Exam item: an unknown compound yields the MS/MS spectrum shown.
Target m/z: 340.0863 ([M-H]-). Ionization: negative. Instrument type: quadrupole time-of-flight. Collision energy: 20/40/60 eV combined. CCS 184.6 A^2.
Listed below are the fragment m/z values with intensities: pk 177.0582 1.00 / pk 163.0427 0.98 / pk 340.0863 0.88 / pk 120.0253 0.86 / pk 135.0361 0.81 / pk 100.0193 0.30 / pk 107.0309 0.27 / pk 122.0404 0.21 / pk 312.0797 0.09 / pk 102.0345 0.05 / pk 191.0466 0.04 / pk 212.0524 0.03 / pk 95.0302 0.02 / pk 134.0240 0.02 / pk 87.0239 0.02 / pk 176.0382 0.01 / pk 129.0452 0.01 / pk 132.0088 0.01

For [M-H]- the neutral molecule weighs 340.0863 + 1.0073 = 341.0936.
78 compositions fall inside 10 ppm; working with C16H12FN5O3 (+3.4 ppm; RDBE 13).
Fragment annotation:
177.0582 C8H6FN4-, loss of C8H5NO3
163.0427 C7H4FN4-, loss of C9H7NO3
102.0345 C7H4N-, loss of C9H7FN4O3
100.0193 C7H2N-, loss of C9H9FN4O3
Record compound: N-(1,3-dioxaindan-5-yl)-2-[5-(4-fluorophenyl)-2H-1,2,3,4-tetrazol-2-yl]acetamide [C16H12FN5O3] C(C(=O)Nc1ccc2c(c1)OCO2)n1nnc(-c2ccc(F)cc2)n1
